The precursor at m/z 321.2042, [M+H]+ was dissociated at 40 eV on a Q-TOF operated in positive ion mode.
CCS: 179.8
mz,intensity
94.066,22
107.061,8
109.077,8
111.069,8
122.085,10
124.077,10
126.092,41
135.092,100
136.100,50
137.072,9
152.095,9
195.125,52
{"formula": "C15H24N6O2", "smiles": "COC1CN(Cc2nc(CC(C)C)no2)CC1c1cn(C)nn1"}
